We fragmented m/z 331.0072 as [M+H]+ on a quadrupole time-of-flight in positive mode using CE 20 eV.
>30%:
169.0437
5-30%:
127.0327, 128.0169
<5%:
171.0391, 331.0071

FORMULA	C13H12Cl2N2O2S
SMILES	CC(=O)N(C)c1nc(COc2ccc(Cl)c(Cl)c2)cs1
